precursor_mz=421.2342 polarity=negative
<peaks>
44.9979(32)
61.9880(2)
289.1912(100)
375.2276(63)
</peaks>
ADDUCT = [M+HCOO]-
CANDIDATE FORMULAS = C21H32N2O4 (-0.6 ppm), C16H33ClN6O2 (+1.7 ppm), C12H31F3N8S (+4.1 ppm); 18 CHNOPSFCl formulas within 5 ppm
FORMULA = C21H32N2O4
SMILES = C(CC(=O)OC)NC(=O)C(CC(C)C)NC(=O)c1ccc(C(C)(C)C)cc1
INSTRUMENT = Orbitrap ID-X
COLLISION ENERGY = 15% (normalized)
